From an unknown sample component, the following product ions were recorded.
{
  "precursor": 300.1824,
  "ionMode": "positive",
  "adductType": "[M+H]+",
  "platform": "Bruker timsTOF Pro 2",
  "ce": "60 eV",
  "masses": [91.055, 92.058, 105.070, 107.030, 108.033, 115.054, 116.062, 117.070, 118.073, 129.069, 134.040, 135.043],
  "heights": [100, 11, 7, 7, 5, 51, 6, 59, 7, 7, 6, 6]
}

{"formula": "C16H21N5O", "groups": "amide, benzene ring, piperidine", "smiles": "CC1CCC(c2ccccc2)N(C(=O)CCc2nn[nH]n2)C1", "name": "1-(5-methyl-2-phenylpiperidin-1-yl)-3-(2H-1,2,3,4-tetrazol-5-yl)propan-1-one"}
